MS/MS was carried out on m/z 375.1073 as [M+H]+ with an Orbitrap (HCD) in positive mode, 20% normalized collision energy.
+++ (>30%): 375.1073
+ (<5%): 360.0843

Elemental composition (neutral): C19H18O8
RDB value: 11
Predicted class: O-methylated flavonoids
Biosynthetic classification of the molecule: Shikimates and Phenylpropanoids > Flavonoids > Flavones
Which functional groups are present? phenol, methoxy, benzene ring
SMILES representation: c1(O)cccc(OC)c1-c1cc(=O)c2c(O)c(OC)c(OC)c(OC)c2o1
Give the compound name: Skullcapflavone II
